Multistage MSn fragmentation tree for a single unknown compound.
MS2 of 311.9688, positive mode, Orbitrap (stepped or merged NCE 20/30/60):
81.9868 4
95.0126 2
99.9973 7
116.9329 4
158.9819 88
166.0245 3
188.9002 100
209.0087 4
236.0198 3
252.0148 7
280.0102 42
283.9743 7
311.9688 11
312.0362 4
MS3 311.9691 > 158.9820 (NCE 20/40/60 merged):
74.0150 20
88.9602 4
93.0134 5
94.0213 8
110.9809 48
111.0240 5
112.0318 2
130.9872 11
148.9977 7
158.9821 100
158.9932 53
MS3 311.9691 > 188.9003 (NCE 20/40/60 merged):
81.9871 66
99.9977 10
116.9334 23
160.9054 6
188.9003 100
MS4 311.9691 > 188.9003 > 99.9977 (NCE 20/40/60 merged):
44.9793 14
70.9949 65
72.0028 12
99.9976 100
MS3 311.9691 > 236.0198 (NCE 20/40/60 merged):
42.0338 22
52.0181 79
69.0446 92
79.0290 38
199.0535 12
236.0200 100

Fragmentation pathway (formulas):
C12H11BrNO2S+ -(C7H9NO)-> C5H2BrOS+
{"adduct": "[M+H-H2O]+", "formula": "C12H12BrNO3S", "smiles": "CC(O)(CNC(=O)c1cc(Br)cs1)c1ccco1"}
